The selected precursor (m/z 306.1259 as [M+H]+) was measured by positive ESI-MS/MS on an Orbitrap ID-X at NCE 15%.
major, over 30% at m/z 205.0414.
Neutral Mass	305.1183
Formula	C17H20ClNO2
Fragments	205.0414 C12H10ClO+
Smiles	Cc1c(Cl)cccc1-c1ccc(CNCC2CCCO2)o1
Name	1-[5-(3-chloro-2-methylphenyl)furan-2-yl]-N-(tetrahydrofuran-2-ylmethyl)methanamine
